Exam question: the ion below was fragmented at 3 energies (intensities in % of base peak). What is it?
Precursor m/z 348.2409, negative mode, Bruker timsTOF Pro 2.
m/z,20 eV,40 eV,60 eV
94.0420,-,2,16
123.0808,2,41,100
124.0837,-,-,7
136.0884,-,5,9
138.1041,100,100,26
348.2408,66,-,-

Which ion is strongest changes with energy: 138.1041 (C7H12N3-) at the low end, 123.0808 (C8H11O-) at the high end.
Determine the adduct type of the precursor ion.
[M-H]-
Label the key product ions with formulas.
138.1041 C7H12N3-, 123.0808 C8H11O-, 94.0420 C4H4N3-
Based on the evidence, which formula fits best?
C18H31N5O2
Elucidated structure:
CCCc1cc(NC(=O)NC2CCN(CC3CCOC3)CC2)n(C)n1
